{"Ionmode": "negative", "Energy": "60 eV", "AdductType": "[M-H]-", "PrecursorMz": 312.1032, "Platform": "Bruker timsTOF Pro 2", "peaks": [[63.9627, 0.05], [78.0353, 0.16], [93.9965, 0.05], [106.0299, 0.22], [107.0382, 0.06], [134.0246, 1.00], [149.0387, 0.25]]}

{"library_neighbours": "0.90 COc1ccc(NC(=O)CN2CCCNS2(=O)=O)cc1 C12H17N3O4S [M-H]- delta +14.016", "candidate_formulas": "C13H19N3O4S (+2.7 ppm), C10H18ClF2N5O2 (-3.9 ppm), C12H22Cl2FN3O (-6.1 ppm), C10H23N3O4S2 (-8.1 ppm); 45 CHNOPSFCl formulas within 10 ppm", "formula": "C13H19N3O4S", "fragments": "149.0387 C4H9N2O2S-; 134.0246 C7H4NO2-; 107.0382 C6H5NO-; 106.0299 C6H4NO-; 78.0353 C5H4N-", "smiles": "c1(NC(=O)CN2CCCN(C)S2(=O)=O)ccc(OC)cc1"}
